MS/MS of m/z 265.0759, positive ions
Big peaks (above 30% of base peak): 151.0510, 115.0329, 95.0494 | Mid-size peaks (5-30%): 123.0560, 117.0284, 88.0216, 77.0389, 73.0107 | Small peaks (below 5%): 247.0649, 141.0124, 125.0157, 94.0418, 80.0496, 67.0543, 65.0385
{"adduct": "[M+H]+", "formula": "C11H12N4O2S", "fragments": "247.0649 C11H11N4OS+; 151.0510 C7H7N2O2+; 123.0560 C6H7N2O+; 115.0329 C4H7N2S+", "groups": "amide, thiazole", "smiles": "Cc1cnc(NC(=O)c2c(C)c(C)n[nH]c2=O)s1", "instrument": "Bruker timsTOF Pro 2", "collision_energy": "40 eV", "ccs": "153.5"}
